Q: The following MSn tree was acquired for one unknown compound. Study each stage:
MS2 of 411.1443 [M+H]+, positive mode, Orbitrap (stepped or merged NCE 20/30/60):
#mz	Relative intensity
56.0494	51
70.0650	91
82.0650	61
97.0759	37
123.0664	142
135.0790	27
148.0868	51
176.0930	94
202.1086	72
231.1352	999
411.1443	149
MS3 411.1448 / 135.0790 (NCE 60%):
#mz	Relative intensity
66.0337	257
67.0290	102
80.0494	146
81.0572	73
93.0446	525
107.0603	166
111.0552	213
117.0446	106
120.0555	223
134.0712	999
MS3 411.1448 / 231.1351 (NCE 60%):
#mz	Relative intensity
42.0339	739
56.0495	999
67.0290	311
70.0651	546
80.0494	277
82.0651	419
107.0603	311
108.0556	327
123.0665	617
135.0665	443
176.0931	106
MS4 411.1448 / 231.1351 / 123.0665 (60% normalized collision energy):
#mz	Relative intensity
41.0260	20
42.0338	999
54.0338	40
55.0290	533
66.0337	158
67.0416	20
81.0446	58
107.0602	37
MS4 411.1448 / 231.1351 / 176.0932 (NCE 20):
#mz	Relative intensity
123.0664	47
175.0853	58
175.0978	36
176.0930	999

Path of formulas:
C19H20ClN8O+, minus C8H5ClN2O gives C11H15N6+, minus C3H5N gives C8H10N5+
1. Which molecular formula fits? C19H19ClN8O
2. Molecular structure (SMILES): Cc1nc2cncc(N3CCN(Cc4nc5ccc(Cl)cc5c(=O)[nH]4)CC3)n2n1
